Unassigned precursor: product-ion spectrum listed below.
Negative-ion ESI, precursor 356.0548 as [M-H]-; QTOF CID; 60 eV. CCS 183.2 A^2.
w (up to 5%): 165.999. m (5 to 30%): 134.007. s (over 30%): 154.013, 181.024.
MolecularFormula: C14H16FN3O3S2. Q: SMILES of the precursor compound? Cc1cc2sc(NC(=O)NC3(C)CCS(=O)(=O)C3)nc2cc1F.
